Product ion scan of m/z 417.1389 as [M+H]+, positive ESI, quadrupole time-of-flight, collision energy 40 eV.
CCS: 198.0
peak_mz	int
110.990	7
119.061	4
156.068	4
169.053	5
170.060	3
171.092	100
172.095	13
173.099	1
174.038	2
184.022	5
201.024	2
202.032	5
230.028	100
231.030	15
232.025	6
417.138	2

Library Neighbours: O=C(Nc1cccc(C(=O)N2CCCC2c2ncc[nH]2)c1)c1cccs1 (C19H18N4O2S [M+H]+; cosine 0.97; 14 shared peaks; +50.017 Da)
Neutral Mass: 416.1307
Formula: C23H20N4O2S
Fragments: 230.028 C12H8NO2S+, 202.032 C11H8NOS+, 184.022 C11H6NS+, 171.092 C11H11N2+, 156.068 C10H8N2+, 119.061 C7H7N2+, 110.990 C5H3OS+
Smiles: c1ccsc1C(=O)Nc1cccc(C(=O)N2CCCC2c2nc3ccccc3[nH]2)c1
